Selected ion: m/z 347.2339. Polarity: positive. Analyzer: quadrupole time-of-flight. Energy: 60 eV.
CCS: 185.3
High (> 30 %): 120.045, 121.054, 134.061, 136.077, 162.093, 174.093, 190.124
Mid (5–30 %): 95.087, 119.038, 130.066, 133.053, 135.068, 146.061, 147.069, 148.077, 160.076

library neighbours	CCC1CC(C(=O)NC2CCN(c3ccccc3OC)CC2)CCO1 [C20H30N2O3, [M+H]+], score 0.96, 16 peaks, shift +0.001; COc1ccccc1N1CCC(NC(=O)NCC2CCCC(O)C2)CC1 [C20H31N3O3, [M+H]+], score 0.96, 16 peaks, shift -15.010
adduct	[M+H]+
formula	C20H30N2O3
rdbe	7
smiles	CCC1OCCCC1C(=O)NC1CCN(c2ccccc2OC)CC1
name	2-ethyl-N-[1-(2-methoxyphenyl)piperidin-4-yl]oxane-3-carboxamide
